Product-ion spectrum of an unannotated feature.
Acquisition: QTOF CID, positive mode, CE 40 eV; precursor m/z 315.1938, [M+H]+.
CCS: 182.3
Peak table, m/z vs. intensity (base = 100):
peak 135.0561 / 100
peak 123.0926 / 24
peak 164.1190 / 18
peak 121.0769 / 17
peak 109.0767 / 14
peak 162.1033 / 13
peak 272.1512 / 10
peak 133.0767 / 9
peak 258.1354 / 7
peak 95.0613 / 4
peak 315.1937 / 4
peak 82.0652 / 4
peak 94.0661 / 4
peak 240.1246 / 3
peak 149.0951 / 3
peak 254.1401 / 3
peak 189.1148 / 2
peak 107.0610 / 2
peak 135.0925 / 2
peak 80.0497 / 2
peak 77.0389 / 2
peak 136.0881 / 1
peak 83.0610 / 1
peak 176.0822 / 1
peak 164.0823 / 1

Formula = C16H22N6O
Rdbe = 9
Groups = amide, tertiary amine, pyrrolidine, imidazole, pyrazole
Smiles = CN1CC(NC(=O)c2cc3n(n2)CCC3)C(c2cncn2C)C1
